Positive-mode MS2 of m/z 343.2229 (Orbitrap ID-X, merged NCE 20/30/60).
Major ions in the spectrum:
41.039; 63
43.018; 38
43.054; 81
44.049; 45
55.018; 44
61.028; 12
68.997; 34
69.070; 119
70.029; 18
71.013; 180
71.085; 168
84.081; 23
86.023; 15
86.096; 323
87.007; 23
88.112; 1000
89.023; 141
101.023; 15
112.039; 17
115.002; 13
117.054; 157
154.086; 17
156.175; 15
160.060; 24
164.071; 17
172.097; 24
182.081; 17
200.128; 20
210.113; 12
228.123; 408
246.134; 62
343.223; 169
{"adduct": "[M+H]+", "formula": "C17H30N2O5", "groups": "ester, amide, epoxide", "name": "Aloxistatin", "smiles": "CCOC(=O)C1OC1C(=O)NC(CC(C)C)C(=O)NCCC(C)C"}
